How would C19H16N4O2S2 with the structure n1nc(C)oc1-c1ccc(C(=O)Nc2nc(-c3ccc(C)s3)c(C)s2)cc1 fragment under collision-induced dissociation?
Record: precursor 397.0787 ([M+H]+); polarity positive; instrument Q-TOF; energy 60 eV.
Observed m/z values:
77.039	6	C6H5+
89.039	10	C7H5+
90.034	100	C6H4N+
102.046	6
103.054	9
118.029	40	C7H4NO+
130.041	5
135.027	3
136.035	3
145.040	5	C8H5N2O+
146.024	5
146.035	4
159.056	24	C9H7N2O+
187.051	35	C10H7N2O2+
